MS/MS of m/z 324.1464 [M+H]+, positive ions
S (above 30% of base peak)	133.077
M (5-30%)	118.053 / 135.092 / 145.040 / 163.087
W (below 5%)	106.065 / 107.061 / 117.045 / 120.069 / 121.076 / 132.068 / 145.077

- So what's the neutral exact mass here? 323.1382
- From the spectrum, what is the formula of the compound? C17H17N5O2
- Write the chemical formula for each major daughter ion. 145.040 C8H5N2O+; 133.077 C8H9N2+; 118.053 C7H6N2+
- Report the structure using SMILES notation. O=C(NC1(c2ncccn2)CCOCC1)c1n[nH]c2ccccc12
- MS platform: Bruker timsTOF Pro 2
- Energy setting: 40 eV
